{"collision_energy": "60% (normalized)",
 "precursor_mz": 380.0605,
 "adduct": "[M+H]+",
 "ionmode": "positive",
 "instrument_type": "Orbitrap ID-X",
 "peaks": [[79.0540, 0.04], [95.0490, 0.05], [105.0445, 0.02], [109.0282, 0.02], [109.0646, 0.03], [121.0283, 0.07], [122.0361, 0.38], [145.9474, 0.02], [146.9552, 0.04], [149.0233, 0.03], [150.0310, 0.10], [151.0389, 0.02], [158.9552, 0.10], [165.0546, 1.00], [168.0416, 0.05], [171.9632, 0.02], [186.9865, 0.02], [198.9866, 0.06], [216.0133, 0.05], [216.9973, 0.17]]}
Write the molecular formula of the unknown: C16H18BrN3O3
Proposed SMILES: COc1cccc(C(=O)N2CC(Cn3cc(Br)cn3)C2)c1OC
